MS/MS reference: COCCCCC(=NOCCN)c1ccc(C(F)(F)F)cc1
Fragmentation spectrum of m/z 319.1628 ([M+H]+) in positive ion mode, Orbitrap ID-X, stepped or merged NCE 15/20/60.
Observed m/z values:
41.0385 (6) "C3H5+",
45.0334 (14) "C2H5O+",
55.0541 (5) "C4H7+",
71.0490 (100) "C4H7O+",
87.0804 (12) "C5H11O+",
200.0685 (6) "C10H9F3N+",
258.1104 (6) "C13H15F3NO+"
